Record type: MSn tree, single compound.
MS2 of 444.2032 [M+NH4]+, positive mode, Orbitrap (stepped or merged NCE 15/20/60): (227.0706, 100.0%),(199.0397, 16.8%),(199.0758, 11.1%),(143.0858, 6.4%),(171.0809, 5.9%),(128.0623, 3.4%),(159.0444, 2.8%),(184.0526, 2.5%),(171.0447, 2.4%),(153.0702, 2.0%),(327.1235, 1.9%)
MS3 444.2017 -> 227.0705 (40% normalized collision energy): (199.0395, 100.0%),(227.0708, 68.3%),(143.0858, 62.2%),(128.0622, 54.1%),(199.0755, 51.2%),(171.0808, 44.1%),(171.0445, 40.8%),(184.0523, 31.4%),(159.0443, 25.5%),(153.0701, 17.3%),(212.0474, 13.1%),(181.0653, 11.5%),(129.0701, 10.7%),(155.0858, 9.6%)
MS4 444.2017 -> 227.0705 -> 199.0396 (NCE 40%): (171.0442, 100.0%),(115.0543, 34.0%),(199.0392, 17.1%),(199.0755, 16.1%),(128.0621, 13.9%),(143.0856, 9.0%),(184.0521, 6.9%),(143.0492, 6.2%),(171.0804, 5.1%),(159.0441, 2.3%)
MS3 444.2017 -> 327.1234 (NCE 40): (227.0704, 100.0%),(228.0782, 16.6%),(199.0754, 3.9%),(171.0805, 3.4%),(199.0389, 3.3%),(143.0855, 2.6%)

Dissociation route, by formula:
C24H30NO7+ -(C10H19NO4)-> C14H11O3+ -(C2H4)-> C12H7O3+
C24H30NO7+ -(C5H11NO2)-> C19H19O5+
{"formula": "C24H26O7", "class": "Coumarins and derivatives / Furanocoumarins", "name": "3'-Angeloyloxy-4'-senecioyloxy-2',3'-dihydrooroselol", "smiles": "CC=C(C)C(=O)OC1c2c(ccc3ccc(=O)oc23)OC1C(C)(C)OC(=O)C=C(C)C"}
